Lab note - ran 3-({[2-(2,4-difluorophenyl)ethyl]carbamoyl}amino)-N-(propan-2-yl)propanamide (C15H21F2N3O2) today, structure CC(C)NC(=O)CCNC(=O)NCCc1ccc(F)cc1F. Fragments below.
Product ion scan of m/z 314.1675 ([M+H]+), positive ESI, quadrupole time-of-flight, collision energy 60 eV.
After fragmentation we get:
70.0284 / 215 = C3H4NO+
72.0445 / 285 = C3H6NO+
74.0147 / 29
75.0228 / 136 = C6H3+
95.0291 / 53 = C6H4F+
98.0235 / 131 = C4H4NO2+
101.0388 / 1000 = C8H5+
102.0909 / 30 = C5H12NO+
114.0918 / 141 = C6H12NO+
121.0451 / 710 = C8H6F+
129.0441 / 61
141.0515 / 710 = C8H7F2+
